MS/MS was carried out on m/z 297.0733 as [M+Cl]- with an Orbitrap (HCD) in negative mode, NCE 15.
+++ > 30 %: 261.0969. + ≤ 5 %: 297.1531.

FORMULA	C10H13F3N4O
FRAGMENTS	261.0969 C10H12F3N4O-
GROUPS	amide; trifluoromethyl
SMILES	O=C(NCc1nc(C(F)(F)F)n[nH]1)C1CCCC1
